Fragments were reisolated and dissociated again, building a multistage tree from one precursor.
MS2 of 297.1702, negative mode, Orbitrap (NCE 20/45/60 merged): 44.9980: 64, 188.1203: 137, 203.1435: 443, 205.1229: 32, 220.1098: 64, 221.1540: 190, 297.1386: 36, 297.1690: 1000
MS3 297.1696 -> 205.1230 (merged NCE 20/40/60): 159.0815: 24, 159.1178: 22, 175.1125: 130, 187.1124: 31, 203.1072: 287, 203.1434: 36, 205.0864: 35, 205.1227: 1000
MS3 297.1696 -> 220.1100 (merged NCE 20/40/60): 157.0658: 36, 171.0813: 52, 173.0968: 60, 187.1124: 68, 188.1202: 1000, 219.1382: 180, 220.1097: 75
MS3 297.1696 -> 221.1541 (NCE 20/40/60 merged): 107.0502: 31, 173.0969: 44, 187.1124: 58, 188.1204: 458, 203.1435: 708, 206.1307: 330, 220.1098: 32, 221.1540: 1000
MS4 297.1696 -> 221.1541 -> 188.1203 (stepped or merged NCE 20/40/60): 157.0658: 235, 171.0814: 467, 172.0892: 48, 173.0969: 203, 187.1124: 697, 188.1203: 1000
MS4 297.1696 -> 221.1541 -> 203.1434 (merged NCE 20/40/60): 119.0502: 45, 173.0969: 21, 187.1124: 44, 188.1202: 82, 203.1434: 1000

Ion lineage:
C16H25O5- -(C3H8O3)-> C13H17O2-
C16H25O5- -(C3H9O2)-> C13H16O3-
C16H25O5- -(C2H4O3)-> C14H21O2- -(CH5O)-> C13H16O-
C16H25O5- -(C2H4O3)-> C14H21O2- -(H2O)-> C14H19O-
- Ion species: [M+HCOO]-
- State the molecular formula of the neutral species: C15H24O3
- What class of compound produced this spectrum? Organic oxygen compounds > Organooxygen compounds > Carbonyl compounds
- Name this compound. 2alpha,11-dihydroxy-6-oxodrim-7-ene
- Enter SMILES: CC1=CC(=O)C2C(C)(C)CC(O)CC2(C)C1CO
